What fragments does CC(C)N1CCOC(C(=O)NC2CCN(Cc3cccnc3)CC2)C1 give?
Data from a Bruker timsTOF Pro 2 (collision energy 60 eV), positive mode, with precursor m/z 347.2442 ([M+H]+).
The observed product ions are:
dominant (30-100%)	92.050 [C6H6N+], 94.066 [C6H8N+]
intermediate (5-30%)	82.066 [C5H8N+], 86.061 [C4H8NO+], 128.108 [C7H14NO+], 175.124 [C11H15N2+]
minor (0-5%)	173.129 [C8H17N2O2+]
